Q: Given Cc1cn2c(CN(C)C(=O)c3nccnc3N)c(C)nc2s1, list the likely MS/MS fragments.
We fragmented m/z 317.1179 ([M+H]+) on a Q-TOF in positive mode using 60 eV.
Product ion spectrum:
73.0111 | 29 / 80.0494 | 31 / 94.0404 | 303 / 98.0060 | 24 / 106.0650 | 49 / 107.0727 | 36 /
109.0762 | 29 / 110.0058 | 31 / 115.0330 | 25 / 123.0140 | 28 / 124.0219 | 111 / 125.0185 | 106 /
132.0687 | 32 / 138.0377 | 84 / 139.0327 | 145 / 150.0247 | 35 / 151.0327 | 107 / 153.0487 | 214 /
164.0407 | 37 / 165.0485 | 999
CCS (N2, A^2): 171.3
